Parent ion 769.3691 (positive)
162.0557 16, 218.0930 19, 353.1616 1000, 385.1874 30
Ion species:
[2M+H]+
Elemental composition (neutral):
C20H24N4O4
In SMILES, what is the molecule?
CCc1[nH]c(C(=O)Nc2cccc(N3CCCNC3=O)c2)c(C)c1C(=O)OC
MS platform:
Bruker timsTOF Pro 2
Collision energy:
40 eV
CCS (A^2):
272.5
